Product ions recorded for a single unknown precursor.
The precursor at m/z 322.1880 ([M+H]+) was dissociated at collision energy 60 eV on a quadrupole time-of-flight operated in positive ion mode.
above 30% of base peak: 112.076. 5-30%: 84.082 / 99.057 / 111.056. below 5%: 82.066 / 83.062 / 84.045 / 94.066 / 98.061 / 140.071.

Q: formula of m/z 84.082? C5H10N+
Which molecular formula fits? C15H23N5O3
What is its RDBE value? 7
Assigned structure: Cc1nnc(C2CN(Cc3nc(C(C)(C)C)no3)CC(C)O2)o1
